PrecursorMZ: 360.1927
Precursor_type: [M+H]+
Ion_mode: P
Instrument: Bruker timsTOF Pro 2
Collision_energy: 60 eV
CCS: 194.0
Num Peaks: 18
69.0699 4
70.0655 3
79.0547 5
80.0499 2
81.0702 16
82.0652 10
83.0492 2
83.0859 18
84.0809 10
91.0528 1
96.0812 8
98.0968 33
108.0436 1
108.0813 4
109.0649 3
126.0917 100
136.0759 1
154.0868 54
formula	C19H25N3O4
smiles	COc1cc(-c2noc(CC3CCCCNC3=O)n2)ccc1OC(C)C
name	3-({3-[3-methoxy-4-(propan-2-yloxy)phenyl]-1,2,4-oxadiazol-5-yl}methyl)azepan-2-one
